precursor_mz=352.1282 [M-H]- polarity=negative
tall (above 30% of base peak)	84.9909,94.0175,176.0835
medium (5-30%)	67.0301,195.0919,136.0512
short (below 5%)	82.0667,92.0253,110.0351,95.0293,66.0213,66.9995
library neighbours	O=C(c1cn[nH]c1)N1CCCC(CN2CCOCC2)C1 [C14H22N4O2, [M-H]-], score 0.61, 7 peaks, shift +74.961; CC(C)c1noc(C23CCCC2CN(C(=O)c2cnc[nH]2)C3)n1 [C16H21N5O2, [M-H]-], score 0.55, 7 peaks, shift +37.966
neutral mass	353.1351
candidate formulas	C17H18F3N3O2 (+1.0 ppm), C12H21F2N5O3S (+6.1 ppm), C13H14F3N9 (+8.6 ppm), C15H26ClFNO3P (+9.0 ppm), C8H22ClF2N7O4 (-9.9 ppm); 68 CHNOPSFCl formulas within 10 ppm
formula	C17H18F3N3O2
rdbe	9
groups	amide, benzene ring, pyrrolidine, pyrazole, trifluoromethyl
smiles	CC1(Cc2ccc(OC(F)(F)F)cc2)CCCN1C(=O)c1cn[nH]c1
instrument	Bruker timsTOF Pro 2
collision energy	60 eV
ccs	183.8
